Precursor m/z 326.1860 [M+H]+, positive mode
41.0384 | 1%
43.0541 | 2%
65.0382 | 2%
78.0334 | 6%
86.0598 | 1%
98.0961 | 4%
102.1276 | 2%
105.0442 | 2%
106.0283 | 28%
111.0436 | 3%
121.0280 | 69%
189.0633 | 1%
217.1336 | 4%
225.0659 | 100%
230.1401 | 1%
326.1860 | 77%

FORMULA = C19H23N3O2
SMILES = CCCN(CCC)C(=O)c1ccc(NC(=O)c2ccncc2)cc1
INSTRUMENT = Orbitrap ID-X
COLLISION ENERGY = stepped or merged NCE 20/30/60
